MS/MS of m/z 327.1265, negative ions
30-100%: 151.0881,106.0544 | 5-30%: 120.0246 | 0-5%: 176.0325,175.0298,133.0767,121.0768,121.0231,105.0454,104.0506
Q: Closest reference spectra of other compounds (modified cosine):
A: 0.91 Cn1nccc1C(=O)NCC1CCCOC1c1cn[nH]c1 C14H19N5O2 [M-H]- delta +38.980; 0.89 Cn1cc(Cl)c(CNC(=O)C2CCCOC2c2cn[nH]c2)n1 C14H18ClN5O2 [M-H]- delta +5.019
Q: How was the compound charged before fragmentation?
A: [M-H]-
Q: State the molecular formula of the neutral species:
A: C17H17FN4O2
Q: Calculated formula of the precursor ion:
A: C17H16FN4O2-
Q: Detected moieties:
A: amide; nitrile; benzene ring; pyrazole; aryl fluoride
Q: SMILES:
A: N(Cc1ccc(C#N)c(F)c1)C(=O)C1CCCOC1c1cn[nH]c1
Q: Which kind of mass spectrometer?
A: Bruker timsTOF Pro 2
Q: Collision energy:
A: 40 eV
Q: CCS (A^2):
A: 184.0
